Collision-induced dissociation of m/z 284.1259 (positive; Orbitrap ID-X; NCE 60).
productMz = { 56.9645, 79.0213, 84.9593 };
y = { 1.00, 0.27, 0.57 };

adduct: [M+Na]+
candidate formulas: C15H19NO3 (+0.7 ppm), C13H21F2NS (+1.5 ppm), C10H20ClN5O (+4.0 ppm), C9H20N5O2P (+4.7 ppm); 6 CHNOPSFCl formulas within 5 ppm
formula: C15H19NO3
precursor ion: C15H19NNaO3+
